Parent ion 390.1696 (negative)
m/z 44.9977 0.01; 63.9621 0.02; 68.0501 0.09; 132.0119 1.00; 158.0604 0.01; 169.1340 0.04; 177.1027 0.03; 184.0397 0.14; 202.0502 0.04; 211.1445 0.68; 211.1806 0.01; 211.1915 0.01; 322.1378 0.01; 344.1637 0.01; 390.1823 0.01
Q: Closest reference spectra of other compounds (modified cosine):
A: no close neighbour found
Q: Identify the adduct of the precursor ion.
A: [M+HCOO]-
Q: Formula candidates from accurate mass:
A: C15H27N3O4S (-2.4 ppm), C19H19N7 (+3.5 ppm), C15H24F5NO2 (-3.8 ppm), C13H26F3N3O2S (+4.7 ppm); 25 CHNOPSFCl formulas within 5 ppm
Q: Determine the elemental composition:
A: C15H27N3O4S
Q: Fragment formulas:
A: 211.1445 C11H19N2O2-; 177.1027 C10H13N2O-; 169.1340 C9H17N2O-; 132.0119 C4H6NO2S-; 68.0501 C4H6N-
Q: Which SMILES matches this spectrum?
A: CC(C)N1C(=O)CN(C(=O)CC2(C)CCS(=O)(=O)N2)CC1(C)C
Q: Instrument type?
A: Orbitrap ID-X
Q: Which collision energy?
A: 30% (normalized)
